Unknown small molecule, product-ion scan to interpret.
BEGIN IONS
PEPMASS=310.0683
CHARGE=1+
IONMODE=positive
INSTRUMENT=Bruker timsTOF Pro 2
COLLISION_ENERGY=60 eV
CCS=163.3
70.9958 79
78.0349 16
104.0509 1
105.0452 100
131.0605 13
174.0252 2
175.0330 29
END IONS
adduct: [M+H]+
formula: C13H15N3O2S2
groups: secondary amine, pyridine, thiazole
smiles: O=S1(=O)CCC(NCc2csc(-c3ccccn3)n2)C1
